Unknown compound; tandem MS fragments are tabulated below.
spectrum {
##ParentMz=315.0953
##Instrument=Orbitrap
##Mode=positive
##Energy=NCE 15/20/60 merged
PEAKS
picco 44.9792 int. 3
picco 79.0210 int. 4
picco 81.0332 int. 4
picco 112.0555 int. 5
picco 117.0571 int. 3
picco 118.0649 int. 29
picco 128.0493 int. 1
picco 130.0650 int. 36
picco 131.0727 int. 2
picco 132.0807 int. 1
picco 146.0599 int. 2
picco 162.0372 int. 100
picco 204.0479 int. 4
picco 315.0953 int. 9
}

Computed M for [M+H]+: 315.0953 - 1.0073 = 314.0880
Formula: C17H15FN2OS, -2.8 ppm, RDBE 11 (one of 34 candidates at 5 ppm).
Assigned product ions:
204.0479 C11H10NOS+, loss of C6H6FN
162.0372 C9H8NS+, loss of C8H8FNO
130.0650 C9H8N+, loss of C8H8FNOS
118.0649 C8H8N+, loss of C9H8FNOS
117.0571 C8H7N+, loss of C9H9FNOS
112.0555 C6H7FN+, loss of C11H9NOS
Putative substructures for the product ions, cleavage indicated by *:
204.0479 *C(=O)CSc1c(C)[nH]c2ccccc12
162.0372 *Sc1c(C)[nH]c2ccccc12
130.0650 *c1c(C)[nH]c2ccccc12
118.0649 *c1[nH]c2ccccc2c1*
Correct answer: Cc1[nH]c2ccccc2c1SCC(=O)Nc1ccc(F)cc1 with formula C17H15FN2OS
